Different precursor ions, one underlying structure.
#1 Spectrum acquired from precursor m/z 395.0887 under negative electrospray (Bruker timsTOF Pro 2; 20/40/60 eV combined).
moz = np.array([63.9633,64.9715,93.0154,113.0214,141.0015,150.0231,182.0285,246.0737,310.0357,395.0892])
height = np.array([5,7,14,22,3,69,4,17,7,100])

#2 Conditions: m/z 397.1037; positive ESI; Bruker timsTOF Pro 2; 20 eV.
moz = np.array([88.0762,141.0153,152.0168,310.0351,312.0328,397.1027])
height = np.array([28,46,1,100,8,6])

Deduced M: 396.0960 from 395.0887 as [M-H]-, 396.0964 from 397.1037 as [M+H]+.
1. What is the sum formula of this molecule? C18H18F2N2O4S
2. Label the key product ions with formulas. from the [M-H]- precursor, 310.0357 C14H10F2NO3S-, 246.0737 C14H10F2NO-, 150.0231 C4H8NO3S-, 113.0214 C6H3F2-, 64.9715 HO2S-
3. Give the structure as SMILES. C1COCCN1S(=O)(=O)c1ccccc1CNC(=O)c1cc(F)cc(F)c1
